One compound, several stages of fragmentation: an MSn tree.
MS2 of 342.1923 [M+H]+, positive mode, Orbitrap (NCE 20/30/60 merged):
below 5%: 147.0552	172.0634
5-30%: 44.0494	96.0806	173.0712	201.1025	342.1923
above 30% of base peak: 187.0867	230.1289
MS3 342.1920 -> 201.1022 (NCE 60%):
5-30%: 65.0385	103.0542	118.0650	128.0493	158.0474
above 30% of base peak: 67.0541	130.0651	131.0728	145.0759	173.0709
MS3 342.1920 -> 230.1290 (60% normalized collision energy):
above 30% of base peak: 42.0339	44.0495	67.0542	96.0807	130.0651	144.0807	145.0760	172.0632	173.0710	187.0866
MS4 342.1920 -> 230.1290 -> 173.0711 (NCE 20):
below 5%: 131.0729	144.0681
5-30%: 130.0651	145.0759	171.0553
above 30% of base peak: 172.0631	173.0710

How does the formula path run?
C18H24N5O2+ -(C6H11N3O)-> C12H13N2O+
C18H24N5O2+ -(C5H8N2O)-> C13H16N3O+ -(C3H7N)-> C10H9N2O+
Question: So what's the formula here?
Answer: C18H23N5O2
Question: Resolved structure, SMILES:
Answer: CC(C)c1noc(CN2CCC(n3c(=O)[nH]c4ccccc43)CC2)n1
